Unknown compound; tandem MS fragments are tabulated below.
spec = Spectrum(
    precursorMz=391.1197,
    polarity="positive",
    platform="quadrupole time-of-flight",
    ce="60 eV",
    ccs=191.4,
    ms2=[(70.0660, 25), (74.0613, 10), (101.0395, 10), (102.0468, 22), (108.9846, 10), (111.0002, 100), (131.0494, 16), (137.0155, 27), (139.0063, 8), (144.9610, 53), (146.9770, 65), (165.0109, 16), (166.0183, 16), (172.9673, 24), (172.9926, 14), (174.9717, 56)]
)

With [M+H]+ as the ion type, we get M = 391.1197 - 1.0073 = 390.1124.
166 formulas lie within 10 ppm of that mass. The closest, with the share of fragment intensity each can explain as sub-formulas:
C12H17F2N8O3P -1.3 ppm, 93%
C13H17ClF2N8O2 -1.7 ppm, 93%
C14H20F5N2O3P -1.9 ppm, 86%
C17H24Cl2N2O4 +2.8 ppm, 93%
Equal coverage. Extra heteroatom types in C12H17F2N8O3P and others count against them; C17H24Cl2N2O4 stands (+2.8 ppm, RDBE 6).
Formulas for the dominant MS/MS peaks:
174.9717 C7H5Cl2O+, loss of C10H20N2O3
146.9770 C6H5Cl2+, loss of C11H20N2O4
144.9610 C6H3Cl2+, loss of C11H22N2O4
137.0155 C8H6Cl+, loss of C9H19ClN2O4
111.0002 C6H4Cl+, loss of C11H21ClN2O4
Assign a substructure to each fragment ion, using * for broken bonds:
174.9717 *COc1cccc(Cl)c1Cl
146.9770 *c1cccc(Cl)c1Cl
144.9610 *c1cccc(Cl)c1Cl
Verdict: C1C(NC(=O)NCC(O)COc2cccc(Cl)c2Cl)CC1OC(C)C (formula C17H24Cl2N2O4).
